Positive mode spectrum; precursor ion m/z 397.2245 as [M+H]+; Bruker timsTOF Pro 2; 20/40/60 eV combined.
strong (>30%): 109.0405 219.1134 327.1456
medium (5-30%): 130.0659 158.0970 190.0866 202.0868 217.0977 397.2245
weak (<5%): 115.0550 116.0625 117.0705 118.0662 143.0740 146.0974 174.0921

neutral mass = 396.2161
precursor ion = C22H29N4O3+
fragments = 327.1456 C17H19N4O3+; 219.1134 C12H15N2O2+; 109.0405 C5H5N2O+
formula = C22H28N4O3
rdbe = 11
groups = amide, carbamate, benzene ring, pyrazole
smiles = c1cc2c(c(N3CCOC3=O)c1)CCN(C(=O)c1cc(C)nn1C(CC)CC)C2
